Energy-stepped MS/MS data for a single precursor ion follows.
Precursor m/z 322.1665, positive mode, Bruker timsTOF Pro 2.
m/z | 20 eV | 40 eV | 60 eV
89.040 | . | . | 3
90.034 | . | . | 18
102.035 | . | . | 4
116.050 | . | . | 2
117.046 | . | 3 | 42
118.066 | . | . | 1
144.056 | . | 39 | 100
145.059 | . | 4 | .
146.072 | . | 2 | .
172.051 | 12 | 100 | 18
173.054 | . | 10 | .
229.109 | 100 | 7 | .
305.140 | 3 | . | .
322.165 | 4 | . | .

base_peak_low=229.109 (C12H13N4O+); base_peak_high=144.056 (C8H6N3+)
1. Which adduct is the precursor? [M+H]+
2. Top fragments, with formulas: 229.109 C12H13N4O+, 172.051 C9H6N3O+, 144.056 C8H6N3+, 90.034 C6H4N+
3. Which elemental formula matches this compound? C18H19N5O
4. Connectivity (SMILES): CC(CNC(=O)c1cccc(-c2ncn[nH]2)c1)Nc1ccccc1
